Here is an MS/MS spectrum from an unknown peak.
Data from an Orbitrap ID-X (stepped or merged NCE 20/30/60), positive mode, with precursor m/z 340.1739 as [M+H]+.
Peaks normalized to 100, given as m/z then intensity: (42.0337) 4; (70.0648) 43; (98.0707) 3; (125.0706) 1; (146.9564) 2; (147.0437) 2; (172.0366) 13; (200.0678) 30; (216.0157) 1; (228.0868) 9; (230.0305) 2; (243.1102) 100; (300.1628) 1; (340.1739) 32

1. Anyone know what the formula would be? C16H20F3N5
2. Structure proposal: Cc1nnc(CN2CCN(c3cccc(C(F)(F)F)c3)CC2)n1C
3. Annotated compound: 1-[(4,5-dimethyl-4H-1,2,4-triazol-3-yl)methyl]-4-[3-(trifluoromethyl)phenyl]piperazine
